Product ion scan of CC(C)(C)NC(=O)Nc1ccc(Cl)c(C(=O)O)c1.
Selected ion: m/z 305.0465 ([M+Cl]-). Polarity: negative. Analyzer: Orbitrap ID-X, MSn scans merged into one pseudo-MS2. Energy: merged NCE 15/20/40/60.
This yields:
126.0113 | 0.85; 225.0792 | 0.96; 269.0689 | 1.00
